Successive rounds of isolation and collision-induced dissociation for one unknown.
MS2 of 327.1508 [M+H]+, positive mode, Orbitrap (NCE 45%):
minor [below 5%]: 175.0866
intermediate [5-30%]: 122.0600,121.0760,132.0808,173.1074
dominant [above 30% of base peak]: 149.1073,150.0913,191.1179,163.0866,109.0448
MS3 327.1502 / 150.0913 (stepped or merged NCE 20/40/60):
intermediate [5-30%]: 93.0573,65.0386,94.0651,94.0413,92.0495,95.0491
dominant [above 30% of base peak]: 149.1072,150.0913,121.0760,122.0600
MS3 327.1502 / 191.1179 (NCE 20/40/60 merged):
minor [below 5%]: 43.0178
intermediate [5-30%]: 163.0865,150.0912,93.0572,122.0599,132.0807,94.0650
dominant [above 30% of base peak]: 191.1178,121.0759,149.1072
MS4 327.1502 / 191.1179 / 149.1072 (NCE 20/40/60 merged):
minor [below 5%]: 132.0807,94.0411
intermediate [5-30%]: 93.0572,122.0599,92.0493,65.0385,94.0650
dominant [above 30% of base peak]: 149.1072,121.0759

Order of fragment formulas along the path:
C19H20FN2O2+, minus C10H8FNO gives C9H12NO+
C19H20FN2O2+, minus C8H5FO gives C11H15N2O+, minus C2H2O gives C9H13N2+
1. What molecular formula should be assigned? C19H19FN2O2
2. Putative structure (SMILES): CC(=O)Nc1cccc2c1CCCN2C(=O)Cc1cccc(F)c1
